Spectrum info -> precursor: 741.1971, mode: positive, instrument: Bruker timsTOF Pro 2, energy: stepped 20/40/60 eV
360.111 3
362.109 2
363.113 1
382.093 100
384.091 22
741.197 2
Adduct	[2M+Na]+
Neutral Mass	359.1037
Formula	C18H18ClN3O3
